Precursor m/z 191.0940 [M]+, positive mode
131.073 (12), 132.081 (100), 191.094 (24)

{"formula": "C11H13NO2", "neutral_losses": "C2H4O2 (acetic acid) to 131.073", "rdbe": "6", "name": "2-(1-methyl-2,3-dihydro-1H-indol-3-yl)acetic acid", "smiles": "CN1CC(CC(=O)O)c2ccccc21", "instrument": "Orbitrap ID-X", "collision_energy": "NCE 20"}
